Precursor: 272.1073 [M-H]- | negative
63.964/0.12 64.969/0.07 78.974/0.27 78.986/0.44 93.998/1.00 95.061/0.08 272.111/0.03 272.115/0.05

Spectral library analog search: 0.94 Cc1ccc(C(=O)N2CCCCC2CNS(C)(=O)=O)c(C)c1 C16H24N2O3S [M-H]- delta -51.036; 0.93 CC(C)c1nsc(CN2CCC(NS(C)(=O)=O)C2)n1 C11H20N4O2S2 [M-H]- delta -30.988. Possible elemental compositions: C11H19N3O3S (-0.5 ppm), C6H14F3N7O2 (-5.6 ppm), C12H20NO4P (+5.8 ppm), C16H16FNO2 (-7.1 ppm), C8H18ClF2N5O (-8.1 ppm); 25 CHNOPSFCl formulas within 10 ppm. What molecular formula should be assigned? C11H19N3O3S. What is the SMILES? CCn1cc(C2OCCCC2NS(C)(=O)=O)cn1. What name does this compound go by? N-[(2R,3S)-2-(1-ethyl-1H-pyrazol-4-yl)oxan-3-yl]methanesulfonamide. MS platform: Bruker timsTOF Pro 2. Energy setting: 40 eV. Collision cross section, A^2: 162.5.
